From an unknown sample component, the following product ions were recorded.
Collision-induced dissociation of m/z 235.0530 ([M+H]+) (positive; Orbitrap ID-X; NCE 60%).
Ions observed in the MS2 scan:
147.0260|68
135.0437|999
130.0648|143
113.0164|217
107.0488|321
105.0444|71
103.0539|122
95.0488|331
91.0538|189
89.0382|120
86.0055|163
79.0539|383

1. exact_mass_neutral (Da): 234.0463
2. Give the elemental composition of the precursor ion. C11H11N2O2S+
3. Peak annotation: 135.0437 C8H7O2+; 95.0488 C6H7O+; 79.0539 C6H7+
4. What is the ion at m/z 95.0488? C6H7O+
5. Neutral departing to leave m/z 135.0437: C3H4N2S
6. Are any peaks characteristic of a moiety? 91.0538 = benzyl/tropylium
7. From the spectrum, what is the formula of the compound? C11H10N2O2S
8. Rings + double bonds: 8
9. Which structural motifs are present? carboxylic acid, aniline nitrogen, benzene ring, thiazole
10. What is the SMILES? Nc1ncc(Cc2cccc(C(=O)O)c2)s1
11. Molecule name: 3-[(2-amino-1,3-thiazol-5-yl)methyl]benzoic acid
